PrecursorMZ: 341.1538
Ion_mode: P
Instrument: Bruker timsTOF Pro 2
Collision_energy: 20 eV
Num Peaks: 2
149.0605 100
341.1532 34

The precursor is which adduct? [M+H]+
Exact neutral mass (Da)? 340.1457
Which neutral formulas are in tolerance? C17H20N6S (-1.4 ppm), C16H24N2O4S (+2.5 ppm), C10H25N6O3PS (+5.5 ppm), C16H27ClF2OS (+7.7 ppm); 59 CHNOPSFCl formulas within 10 ppm
What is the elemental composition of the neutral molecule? C16H24N2O4S
Assign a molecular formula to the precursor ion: C16H25N2O4S+
What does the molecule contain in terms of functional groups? secondary amine, sulfonamide, benzene ring, piperidine
Propose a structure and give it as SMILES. CC1CN(S(C)(=O)=O)CCC1NCc1cccc2c1OCCO2
Name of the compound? N-[(2,3-dihydro-1,4-benzodioxin-5-yl)methyl]-1-methanesulfonyl-3-methylpiperidin-4-amine
